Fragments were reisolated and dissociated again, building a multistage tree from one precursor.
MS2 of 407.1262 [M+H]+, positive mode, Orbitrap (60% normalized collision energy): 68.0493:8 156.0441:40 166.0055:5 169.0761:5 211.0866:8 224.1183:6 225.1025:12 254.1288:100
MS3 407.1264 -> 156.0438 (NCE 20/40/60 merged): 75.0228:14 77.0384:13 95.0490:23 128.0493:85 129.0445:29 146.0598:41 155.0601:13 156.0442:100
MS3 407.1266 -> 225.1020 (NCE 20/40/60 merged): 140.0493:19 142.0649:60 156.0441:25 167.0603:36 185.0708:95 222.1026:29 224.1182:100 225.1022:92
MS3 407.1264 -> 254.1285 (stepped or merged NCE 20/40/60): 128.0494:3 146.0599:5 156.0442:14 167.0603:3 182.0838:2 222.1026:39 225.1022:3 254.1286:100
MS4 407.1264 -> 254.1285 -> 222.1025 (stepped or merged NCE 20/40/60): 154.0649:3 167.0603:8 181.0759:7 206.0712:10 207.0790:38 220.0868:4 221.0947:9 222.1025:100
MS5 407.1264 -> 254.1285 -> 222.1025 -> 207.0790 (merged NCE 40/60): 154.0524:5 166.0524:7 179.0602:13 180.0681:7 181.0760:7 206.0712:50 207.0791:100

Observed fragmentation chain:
C22H20ClN4O2+ -(C12H14ClN3O)-> C10H6NO+
C22H20ClN4O2+ -(C8H7ClN2O)-> C14H13N2O+
C22H20ClN4O2+ -(C7H4ClNO)-> C15H16N3O+ -(CH4O)-> C14H12N3+ -(CH3)-> C13H9N3+
Formula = C22H19ClN4O2
Smiles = CN(C(=O)c1ccc2ncccc2c1)C1CN(Cc2noc3ccc(Cl)cc23)C1
